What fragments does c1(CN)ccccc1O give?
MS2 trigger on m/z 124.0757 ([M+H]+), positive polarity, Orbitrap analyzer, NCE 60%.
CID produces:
[51.0227,15%] | [53.0383,13%] | [77.0382,22%] (C6H5+) | [79.0538,40%] (C6H7+) | [95.0487,100%] (C6H7O+) | [107.0487,25%] (C7H7O+)
